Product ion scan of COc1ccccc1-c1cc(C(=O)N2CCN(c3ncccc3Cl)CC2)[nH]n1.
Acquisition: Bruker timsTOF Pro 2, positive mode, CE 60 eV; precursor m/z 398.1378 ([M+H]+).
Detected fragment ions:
strong (>30%): 102.047 115.055 130.042 186.043 201.066
medium (5-30%): 91.055 116.052 145.065 155.037 158.045 185.059 200.082
Ion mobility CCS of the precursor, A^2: 196.2
